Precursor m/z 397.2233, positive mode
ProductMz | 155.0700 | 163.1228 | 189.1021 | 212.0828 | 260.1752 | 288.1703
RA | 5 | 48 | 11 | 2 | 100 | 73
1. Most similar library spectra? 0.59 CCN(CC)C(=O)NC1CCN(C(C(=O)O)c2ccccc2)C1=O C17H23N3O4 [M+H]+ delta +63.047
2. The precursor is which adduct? [M+H]+
3. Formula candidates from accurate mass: C14H29F5N4O3 (+0.1 ppm), C22H28N4O3 (-0.3 ppm), C17H28F4N4O2 (+3.0 ppm), C15H25FN10O2 (+3.6 ppm), C22H31ClF2N2 (+4.1 ppm); 32 CHNOPSFCl formulas within 5 ppm
4. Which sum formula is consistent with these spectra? C22H28N4O3
5. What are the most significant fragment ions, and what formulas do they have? 288.1703 C16H22N3O2+, 260.1752 C15H22N3O+, 163.1228 C10H15N2+
6. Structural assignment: CC(C)C(NC(=O)N1CCN(c2ccccc2)CC1)C(=O)Nc1ccc(O)cc1
7. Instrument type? Orbitrap ID-X
8. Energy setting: NCE 20%
